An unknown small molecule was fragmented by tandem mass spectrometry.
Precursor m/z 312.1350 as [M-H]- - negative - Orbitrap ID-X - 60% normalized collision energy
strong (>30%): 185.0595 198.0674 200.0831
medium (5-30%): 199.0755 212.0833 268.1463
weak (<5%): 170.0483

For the [M-H]- case the neutral comes to 312.1350 + 1.0073 = 313.1423 Da.
Candidates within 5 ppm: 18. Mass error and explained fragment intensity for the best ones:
C9H23N5O5S +0.9 ppm, 96%
C17H19N3O3 -1.2 ppm, 100%
C13H23F3NO2P +1.4 ppm, 88%
C10H16FN9O2 +3.8 ppm, 96%
Looks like C17H19N3O3 is the answer: fragments fit, -1.2 ppm, RDBE 10.
Major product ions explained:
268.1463 C16H18N3O-, loss of carbon dioxide (CO2)
212.0833 C12H10N3O-, loss of C5H8O2
200.0831 C11H10N3O-, loss of C6H8O2
198.0674 C11H8N3O-, loss of C6H10O2
185.0595 C10H7N3O-, loss of C7H11O2
Each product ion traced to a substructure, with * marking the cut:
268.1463 *C1CCCN(c2cc(-c3ccc(OC)cc3)ncn2)C1
200.0831 *N(*)c1cc(-c2ccc(OC)cc2)ncn1
198.0674 *N(*)c1cc(-c2ccc(OC)cc2)ncn1
The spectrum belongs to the C17H19N3O3 compound COc1ccc(-c2cc(N3CCCC(C(=O)O)C3)ncn2)cc1.
